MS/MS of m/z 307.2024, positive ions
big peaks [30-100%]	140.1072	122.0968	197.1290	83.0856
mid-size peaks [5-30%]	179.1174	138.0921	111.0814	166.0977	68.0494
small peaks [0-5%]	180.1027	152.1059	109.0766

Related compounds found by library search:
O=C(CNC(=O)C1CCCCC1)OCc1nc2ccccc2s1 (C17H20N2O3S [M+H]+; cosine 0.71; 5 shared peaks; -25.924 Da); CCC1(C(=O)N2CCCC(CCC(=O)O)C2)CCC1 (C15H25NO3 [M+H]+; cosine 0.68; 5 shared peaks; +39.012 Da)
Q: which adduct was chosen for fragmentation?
[M+H]+
Formula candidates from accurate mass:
C17H26N2O3 (+2.6 ppm), C15H31O4P (-2.8 ppm), C12H27ClN6O (+5.3 ppm); 14 CHNOPSFCl formulas within 10 ppm
Provide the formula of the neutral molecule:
C17H26N2O3
Parent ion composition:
C17H27N2O3+
Assigned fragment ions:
197.1290 C10H17N2O2+, 179.1174 C10H15N2O+, 140.1072 C8H14NO+, 122.0968 C8H12N+, 83.0856 C6H11+
Which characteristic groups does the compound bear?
amide, alcohol, pyrrolidine
Inferred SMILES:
O=C(CC1CCCC1)NCC(=O)N1CC2CC3CC2C1C3O
Instrument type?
Bruker timsTOF Pro 2
CE:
40 eV
Collision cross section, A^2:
177.9
